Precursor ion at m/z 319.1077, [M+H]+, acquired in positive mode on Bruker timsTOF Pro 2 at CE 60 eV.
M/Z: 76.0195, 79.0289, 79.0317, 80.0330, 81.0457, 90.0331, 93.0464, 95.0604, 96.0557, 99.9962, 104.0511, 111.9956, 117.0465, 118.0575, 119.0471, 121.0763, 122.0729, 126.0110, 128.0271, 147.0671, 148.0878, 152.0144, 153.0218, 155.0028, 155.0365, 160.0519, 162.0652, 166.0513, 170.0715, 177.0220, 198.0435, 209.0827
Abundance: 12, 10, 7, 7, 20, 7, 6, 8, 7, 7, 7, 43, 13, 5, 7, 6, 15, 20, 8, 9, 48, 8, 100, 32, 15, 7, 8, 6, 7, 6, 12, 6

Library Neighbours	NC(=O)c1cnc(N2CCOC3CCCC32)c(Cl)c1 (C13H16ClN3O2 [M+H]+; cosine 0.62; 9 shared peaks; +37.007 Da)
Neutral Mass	318.0996
Formula	C14H15ClN6O
Smiles	c1(N2CCN(c3cnccn3)CC2)ncc(C(N)=O)cc1Cl
